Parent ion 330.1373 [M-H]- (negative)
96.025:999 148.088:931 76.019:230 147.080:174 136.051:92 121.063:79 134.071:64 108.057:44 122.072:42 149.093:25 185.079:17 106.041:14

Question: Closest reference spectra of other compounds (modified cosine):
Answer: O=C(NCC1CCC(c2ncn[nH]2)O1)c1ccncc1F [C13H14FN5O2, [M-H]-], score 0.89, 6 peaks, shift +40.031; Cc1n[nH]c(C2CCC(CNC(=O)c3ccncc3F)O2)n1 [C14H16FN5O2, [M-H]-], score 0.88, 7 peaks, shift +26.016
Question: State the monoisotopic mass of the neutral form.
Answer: 331.1445
Question: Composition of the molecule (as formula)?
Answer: C16H18FN5O2
Question: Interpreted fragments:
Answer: 148.088 C8H10N3-; 136.051 C6H6N3O-; 134.071 C7H8N3-; 96.025 C5H3FN-; 76.019 C5H2N-
Question: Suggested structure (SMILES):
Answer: n1c(C2CC2)n[nH]c1C1CCC(CNC(=O)c2ccncc2F)O1
Question: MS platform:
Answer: Bruker timsTOF Pro 2
Question: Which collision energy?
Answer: 60 eV
Question: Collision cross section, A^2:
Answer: 176.8
